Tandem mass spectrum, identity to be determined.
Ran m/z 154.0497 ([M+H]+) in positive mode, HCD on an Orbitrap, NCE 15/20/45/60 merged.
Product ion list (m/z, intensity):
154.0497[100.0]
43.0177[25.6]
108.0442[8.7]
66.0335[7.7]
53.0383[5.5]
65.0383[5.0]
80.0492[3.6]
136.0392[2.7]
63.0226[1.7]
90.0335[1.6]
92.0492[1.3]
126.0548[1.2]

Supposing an [M+H]+ ion, M works out to 154.0497 - 1.0073 = 153.0424 Da.
My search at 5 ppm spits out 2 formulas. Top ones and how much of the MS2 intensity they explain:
C5H9F2NS +0.3 ppm, 9%
C7H7NO3 -1.1 ppm, 100%
Since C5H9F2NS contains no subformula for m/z 108.0442, and C7H7NO3 yields C6H6NO+, the latter is preferred.
Note: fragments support C7H7NO3 best. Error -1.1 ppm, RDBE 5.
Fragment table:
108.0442 C6H6NO+, loss of formic acid (or H2O + CO) (CH2O2)
80.0492 C5H6N+, loss of C2H2O3
66.0335 C4H4N+, loss of C3H4O3
Explained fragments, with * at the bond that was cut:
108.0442 *c1cc(C)[nH]c(=O)c1
Class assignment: Pyridines and derivatives
So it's Cc1cc(C(=O)O)cc(=O)[nH]1, which fits C7H7NO3.
